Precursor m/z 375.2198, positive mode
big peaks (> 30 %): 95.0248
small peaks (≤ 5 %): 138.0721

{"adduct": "[M+H]+", "formula": "C20H27FN4O2", "fragments": "138.0721 C8H9FN+", "smiles": "CC(C)(C)n1cc(C(=O)NCC(c2cccc(F)c2)N2CCOCC2)cn1", "name": "1-tert-butyl-N-[2-(3-fluorophenyl)-2-(morpholin-4-yl)ethyl]-1H-pyrazole-4-carboxamide", "instrument": "Bruker timsTOF Pro 2", "collision_energy": "60 eV", "ccs": "198.1"}
